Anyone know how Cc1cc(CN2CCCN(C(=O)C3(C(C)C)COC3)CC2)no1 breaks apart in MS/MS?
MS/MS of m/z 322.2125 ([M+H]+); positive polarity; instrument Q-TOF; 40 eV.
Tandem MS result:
**INTERMEDIATE** 139.087,151.087
**DOMINANT** 69.071,97.065,153.103,154.123,166.123,196.134
